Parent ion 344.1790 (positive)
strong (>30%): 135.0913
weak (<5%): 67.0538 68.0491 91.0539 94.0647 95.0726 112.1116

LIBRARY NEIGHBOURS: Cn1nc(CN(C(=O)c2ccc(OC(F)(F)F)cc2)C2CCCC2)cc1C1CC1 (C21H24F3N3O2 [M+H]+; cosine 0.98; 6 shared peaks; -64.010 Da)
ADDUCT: [M+H]+
FORMULA: C19H25N3OS
FRAGMENTS: 135.0913 C8H11N2+, 67.0538 C5H7+
SMILES: Cn1nc(CN(C(=O)Cc2cccs2)C2CCCC2)cc1C1CC1
INSTRUMENT: Orbitrap ID-X
COLLISION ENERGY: NCE 60
